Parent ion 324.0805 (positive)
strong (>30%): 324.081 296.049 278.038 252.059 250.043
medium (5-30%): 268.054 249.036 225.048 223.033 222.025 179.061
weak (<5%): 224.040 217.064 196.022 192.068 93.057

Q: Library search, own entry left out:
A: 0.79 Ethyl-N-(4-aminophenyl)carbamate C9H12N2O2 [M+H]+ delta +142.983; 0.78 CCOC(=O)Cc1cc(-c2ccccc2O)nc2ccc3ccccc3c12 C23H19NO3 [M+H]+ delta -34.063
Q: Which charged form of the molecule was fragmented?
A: [M+H]+
Q: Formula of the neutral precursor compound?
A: C17H13N3O2S
Q: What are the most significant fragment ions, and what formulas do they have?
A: 296.049 C15H10N3O2S+; 278.038 C15H8N3OS+; 250.043 C14H8N3S+
Q: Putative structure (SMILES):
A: CCOC(=O)c1sc2nccc3c2c1N=CN3c1ccccc1
Q: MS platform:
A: Orbitrap ID-X
Q: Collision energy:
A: stepped or merged NCE 20/30/60
